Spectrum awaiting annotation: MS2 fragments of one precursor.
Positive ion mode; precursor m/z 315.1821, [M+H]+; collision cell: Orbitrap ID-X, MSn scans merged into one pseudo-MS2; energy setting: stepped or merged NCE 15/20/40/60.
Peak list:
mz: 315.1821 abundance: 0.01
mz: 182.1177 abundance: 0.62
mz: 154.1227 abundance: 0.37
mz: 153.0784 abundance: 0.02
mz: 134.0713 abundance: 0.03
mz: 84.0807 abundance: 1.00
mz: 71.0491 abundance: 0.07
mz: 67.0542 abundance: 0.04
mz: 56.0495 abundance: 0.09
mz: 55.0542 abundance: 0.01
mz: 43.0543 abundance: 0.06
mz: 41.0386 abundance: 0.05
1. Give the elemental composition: C17H22N4O2
2. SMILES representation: CCCC(=O)N1CCCCC1C(=O)Nc1nc2ccccc2[nH]1
